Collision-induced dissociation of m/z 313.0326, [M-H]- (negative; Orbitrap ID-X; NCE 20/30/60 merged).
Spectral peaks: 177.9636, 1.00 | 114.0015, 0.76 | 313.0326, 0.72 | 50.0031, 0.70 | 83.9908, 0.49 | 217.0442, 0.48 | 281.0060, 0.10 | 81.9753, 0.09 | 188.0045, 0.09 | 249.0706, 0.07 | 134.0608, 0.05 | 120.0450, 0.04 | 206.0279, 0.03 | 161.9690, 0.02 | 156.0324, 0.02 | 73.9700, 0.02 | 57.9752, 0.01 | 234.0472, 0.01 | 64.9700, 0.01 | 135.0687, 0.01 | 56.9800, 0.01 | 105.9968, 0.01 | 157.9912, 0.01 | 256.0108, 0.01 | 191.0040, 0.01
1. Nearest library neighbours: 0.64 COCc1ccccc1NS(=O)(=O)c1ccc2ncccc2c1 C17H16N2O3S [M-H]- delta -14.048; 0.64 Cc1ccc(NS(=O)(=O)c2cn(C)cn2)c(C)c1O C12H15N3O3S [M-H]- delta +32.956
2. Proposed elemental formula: C12H14N2O4S2
3. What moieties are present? phenol; methoxy; aniline nitrogen; sulfonamide; benzene ring
4. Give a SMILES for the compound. CCN(c1cccc(O)c1)S(=O)(=O)c1csnc1OC
